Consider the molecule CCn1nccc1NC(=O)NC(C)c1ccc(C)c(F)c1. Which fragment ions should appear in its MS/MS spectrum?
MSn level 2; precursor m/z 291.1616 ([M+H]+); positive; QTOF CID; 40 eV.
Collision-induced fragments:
strong (>30%): 84.056 110.035 112.087 138.067
medium (5-30%): 137.076
weak (<5%): 82.041 83.049 115.054 117.070
Collision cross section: 168.3
